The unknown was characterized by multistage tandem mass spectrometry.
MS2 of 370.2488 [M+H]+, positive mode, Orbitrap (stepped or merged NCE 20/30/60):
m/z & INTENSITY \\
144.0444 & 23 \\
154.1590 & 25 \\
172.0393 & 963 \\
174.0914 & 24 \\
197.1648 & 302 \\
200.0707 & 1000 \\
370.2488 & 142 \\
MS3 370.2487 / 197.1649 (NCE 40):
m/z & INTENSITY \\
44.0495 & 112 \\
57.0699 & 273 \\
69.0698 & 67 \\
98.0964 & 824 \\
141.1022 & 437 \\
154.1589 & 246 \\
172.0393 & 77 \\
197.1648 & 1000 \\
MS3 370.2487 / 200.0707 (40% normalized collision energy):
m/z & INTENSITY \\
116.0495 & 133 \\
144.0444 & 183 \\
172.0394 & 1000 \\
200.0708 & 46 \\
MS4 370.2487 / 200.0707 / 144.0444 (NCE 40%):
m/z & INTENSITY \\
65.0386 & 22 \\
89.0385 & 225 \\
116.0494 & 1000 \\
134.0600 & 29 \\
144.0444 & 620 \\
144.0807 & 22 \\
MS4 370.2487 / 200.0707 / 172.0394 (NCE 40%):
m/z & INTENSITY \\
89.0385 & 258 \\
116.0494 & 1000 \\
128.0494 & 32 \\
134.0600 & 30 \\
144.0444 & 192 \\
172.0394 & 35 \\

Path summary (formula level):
C22H32N3O2+, minus C11H11NO gives C11H21N2O+
C22H32N3O2+, minus C10H22N2 gives C12H10NO2+, minus C3H4O gives C9H6NO+
C22H32N3O2+, minus C10H22N2 gives C12H10NO2+, minus C2H4 gives C10H6NO2+
formula: C22H31N3O2
name: Piboserod
smiles: CCCCN1CCC(CNC(=O)c2c3n(c4ccccc24)CCCO3)CC1
